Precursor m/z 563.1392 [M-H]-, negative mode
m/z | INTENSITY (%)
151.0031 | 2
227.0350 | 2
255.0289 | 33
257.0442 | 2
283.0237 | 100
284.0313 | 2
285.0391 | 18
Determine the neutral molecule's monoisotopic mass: 564.1479. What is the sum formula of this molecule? C26H28O14. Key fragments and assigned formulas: 285.0391 C15H9O6-; 283.0237 C15H7O6-; 255.0289 C14H7O5-. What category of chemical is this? Flavonoids / Flavonoid glycosides. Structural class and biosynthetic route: Shikimates and Phenylpropanoids / Flavonoids. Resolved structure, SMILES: CC1OC(Oc2cc(O)c3c(=O)c(OC4OCC(O)C(O)C4O)c(-c4ccc(O)cc4)oc3c2)C(O)C(O)C1O. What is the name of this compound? Kaenpferol 3-xyloside 7-rhamnoside. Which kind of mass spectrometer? Orbitrap ID-X. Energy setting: 60% (normalized).
